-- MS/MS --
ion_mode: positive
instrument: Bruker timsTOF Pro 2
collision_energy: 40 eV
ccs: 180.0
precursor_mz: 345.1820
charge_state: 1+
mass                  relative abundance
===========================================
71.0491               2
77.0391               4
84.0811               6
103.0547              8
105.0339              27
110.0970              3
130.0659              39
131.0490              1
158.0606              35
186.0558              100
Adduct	[M+H]+
Diagnostic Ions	77.0391 = phenyl
Formula	C19H24N2O4
Rdbe	9
Groups	amide, methoxy, benzene ring, morpholine
Smiles	COCC1CN(C(=O)c2nc(C)oc2-c2ccccc2)CC(C)(C)O1
